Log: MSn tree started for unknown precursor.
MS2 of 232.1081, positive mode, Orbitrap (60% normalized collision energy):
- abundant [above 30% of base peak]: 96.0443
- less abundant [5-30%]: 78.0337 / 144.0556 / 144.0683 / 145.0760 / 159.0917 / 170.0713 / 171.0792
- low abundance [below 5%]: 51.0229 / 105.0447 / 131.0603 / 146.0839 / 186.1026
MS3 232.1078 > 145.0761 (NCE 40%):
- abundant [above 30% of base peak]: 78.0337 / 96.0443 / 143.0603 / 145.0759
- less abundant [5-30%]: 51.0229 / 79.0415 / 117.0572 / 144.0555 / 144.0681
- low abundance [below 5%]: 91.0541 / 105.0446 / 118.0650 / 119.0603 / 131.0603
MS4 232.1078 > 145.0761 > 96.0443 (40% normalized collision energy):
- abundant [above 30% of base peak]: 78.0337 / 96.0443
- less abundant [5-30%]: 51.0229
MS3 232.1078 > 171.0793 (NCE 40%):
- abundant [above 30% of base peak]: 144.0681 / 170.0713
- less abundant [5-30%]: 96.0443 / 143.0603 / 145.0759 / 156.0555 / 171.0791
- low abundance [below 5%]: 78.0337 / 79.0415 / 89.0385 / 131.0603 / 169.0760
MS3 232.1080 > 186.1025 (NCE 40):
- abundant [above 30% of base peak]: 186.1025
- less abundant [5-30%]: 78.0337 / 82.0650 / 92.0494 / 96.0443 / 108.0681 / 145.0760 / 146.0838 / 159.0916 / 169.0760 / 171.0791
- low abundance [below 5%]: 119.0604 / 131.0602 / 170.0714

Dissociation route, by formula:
C12H14N3O2+ -(C2H5O2)-> C10H9N3+
C12H14N3O2+ -(CH2O2)-> C11H12N3+
What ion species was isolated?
[M+H]+
Anyone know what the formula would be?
C12H13N3O2
Identify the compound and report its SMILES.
CC(C)c1cc(C(=O)O)nn1-c1ccccn1
